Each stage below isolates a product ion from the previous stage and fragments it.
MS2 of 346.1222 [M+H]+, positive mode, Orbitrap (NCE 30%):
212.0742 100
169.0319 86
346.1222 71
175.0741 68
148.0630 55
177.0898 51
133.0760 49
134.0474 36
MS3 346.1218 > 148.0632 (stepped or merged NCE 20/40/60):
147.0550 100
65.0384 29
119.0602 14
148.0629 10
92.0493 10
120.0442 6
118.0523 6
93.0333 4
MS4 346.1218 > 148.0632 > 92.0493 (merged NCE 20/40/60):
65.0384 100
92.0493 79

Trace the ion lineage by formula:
C17H20N3O3S+ -(C9H12NO2S)-> C8H8N2O+
{"formula": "C17H19N3O3S", "smiles": "o1cccc1-c1cnn(CCNS(=O)(=O)c2ccc(C)c(C)c2)c1"}
